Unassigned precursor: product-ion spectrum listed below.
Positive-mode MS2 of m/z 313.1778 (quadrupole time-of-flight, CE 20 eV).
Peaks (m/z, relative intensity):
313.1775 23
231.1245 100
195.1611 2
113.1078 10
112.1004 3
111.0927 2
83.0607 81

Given [M+H]+, one obtains M = 313.1778 - 1.0073 = 312.1705 Da.
31 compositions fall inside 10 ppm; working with C16H20N6O (+2.1 ppm; RDBE 10).
Fragment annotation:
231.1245 C12H15N4O+, loss of C4H6N2
113.1078 C6H13N2+, loss of C10H8N4O
83.0607 C4H7N2+, loss of C12H14N4O
Fragmentation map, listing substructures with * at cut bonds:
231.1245 *C1CN(C(=O)c2cc(C#N)c[nH]2)CCN1CC
113.1078 *C1CN(*)CCN1CC
83.0607 *c1nccn1C
The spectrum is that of 5-[4-ethyl-3-(1-methyl-1H-imidazol-2-yl)piperazine-1-carbonyl]-1H-pyrrole-3-carbonitrile, C16H20N6O, SMILES CCN1CCN(C(=O)c2cc(C#N)c[nH]2)CC1c1nccn1C.
